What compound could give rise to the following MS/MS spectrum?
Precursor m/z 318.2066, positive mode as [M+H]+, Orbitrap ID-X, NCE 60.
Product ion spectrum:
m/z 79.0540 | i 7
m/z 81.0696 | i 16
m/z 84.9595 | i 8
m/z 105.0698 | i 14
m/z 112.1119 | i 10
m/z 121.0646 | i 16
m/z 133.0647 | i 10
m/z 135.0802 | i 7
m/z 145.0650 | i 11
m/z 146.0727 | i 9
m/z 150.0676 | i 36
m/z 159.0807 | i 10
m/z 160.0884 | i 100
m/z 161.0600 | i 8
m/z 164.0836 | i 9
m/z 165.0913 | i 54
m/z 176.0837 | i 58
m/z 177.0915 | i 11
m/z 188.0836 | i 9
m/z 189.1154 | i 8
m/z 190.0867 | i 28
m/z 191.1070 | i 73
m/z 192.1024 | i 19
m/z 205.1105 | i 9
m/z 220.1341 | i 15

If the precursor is [M+H]+, then M = 318.2066 - 1.0073 = 317.1993 Da.
At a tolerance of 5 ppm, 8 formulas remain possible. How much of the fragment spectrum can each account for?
C19H27NO3 +0.7 ppm, 99%
C12H27N7OS -1.4 ppm, 65%
C14H28ClN5O +3.4 ppm, 67%
Assigned: C19H27NO3; ppm error +0.7; rings + double bonds 7.
Major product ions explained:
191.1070 C12H15O2+, loss of C7H13NO
176.0837 C11H12O2+, loss of C8H16NO
165.0913 C10H13O2+, loss of C9H15NO
160.0884 C11H12O+, loss of C8H16NO2
150.0676 C9H10O2+, loss of C10H18NO
Putative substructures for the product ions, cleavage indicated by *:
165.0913 *CCc1cc(OC)c(OC)cc1*
150.0676 *Cc1cc(OC)c(OC)cc1*
All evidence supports C19H27NO3 with the connectivity c1(OC)cc2c(cc1OC)CCN1CC(CC(C)C)C(=O)CC21.
Stereochemistry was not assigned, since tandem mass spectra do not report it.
